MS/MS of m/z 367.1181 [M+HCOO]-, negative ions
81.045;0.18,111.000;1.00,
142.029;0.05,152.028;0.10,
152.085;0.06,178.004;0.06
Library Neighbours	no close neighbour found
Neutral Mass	322.1197
Candidate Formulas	C15H19ClN4O2 (+0.8 ppm), C8H19ClN10S (-1.4 ppm), C8H21F2N4O5P (-5.8 ppm), C16H14N6O2 (+6.4 ppm), C18H23FS2 (-8.1 ppm); 60 CHNOPSFCl formulas within 10 ppm
Formula	C15H19ClN4O2
Groups	methoxy; urea; benzene ring; pyrazole; aryl chloride
Smiles	COCC(NC(=O)NCc1ccnn1C)c1ccc(Cl)cc1
Instrument	Bruker timsTOF Pro 2
Collision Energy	60 eV
Ccs	203.5
